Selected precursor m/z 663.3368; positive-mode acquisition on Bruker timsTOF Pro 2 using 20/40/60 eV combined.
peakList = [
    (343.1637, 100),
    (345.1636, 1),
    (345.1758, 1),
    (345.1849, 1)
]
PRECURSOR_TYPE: [2M+Na]+. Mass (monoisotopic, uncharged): 320.1736. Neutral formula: C17H24N2O4. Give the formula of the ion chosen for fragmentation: C34H48N4NaO8+.
